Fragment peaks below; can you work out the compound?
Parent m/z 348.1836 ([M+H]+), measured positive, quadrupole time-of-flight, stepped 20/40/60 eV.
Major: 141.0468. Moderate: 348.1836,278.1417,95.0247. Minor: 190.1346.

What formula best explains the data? C17H22FN5O2
Assigned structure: CC(C)c1nnc(C23CCC2CCN3C(=O)c2cnn(CCF)c2)o1
